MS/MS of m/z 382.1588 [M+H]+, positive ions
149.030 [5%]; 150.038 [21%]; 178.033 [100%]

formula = C21H23N3O2S
fragments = 178.033 C9H8NOS+, 150.038 C8H8NS+, 149.030 C8H7NS+
smiles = Cn1c(=O)sc2cc(CN3CCN(C(=O)Cc4ccccc4)CC3)ccc21
instrument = Bruker timsTOF Pro 2
collision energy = 40 eV
ccs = 194.9
